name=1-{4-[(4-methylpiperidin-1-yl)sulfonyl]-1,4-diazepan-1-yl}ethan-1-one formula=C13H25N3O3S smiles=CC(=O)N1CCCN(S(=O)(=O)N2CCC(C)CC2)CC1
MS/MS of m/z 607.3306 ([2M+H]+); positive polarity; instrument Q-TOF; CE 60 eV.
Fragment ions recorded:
98.097	48	C6H12N+
100.112	713	C6H14N+
141.103	35	C7H13N2O+
142.123	56
163.054	999
CCS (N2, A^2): 242.2
